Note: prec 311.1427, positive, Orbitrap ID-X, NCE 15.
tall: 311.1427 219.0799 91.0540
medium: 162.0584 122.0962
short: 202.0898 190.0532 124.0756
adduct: [M+H]+
formula: C15H22N2O3S
smiles: CN(Cc1ccccc1)C(=O)C1CCN(S(C)(=O)=O)CC1
name: N-benzyl-N-methyl-1-(methylsulfonyl)-4-piperidinecarboxamide
